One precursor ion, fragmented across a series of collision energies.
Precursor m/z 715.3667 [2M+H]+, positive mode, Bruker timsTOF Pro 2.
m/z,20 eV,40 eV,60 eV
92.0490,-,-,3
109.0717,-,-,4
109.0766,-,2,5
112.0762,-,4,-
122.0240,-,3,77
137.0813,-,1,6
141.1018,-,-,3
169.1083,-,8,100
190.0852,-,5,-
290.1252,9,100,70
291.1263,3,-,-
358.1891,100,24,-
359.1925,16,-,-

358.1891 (C18H24N5O3+) rules the low-energy spectrum, and 169.1083 (C7H13N4O+) rules the high-energy one.
FORMULA: C18H23N5O3
SMILES: COC1CN(C(=O)c2ccc(OC3CCCC3)nc2)CC1c1c[nH]nn1
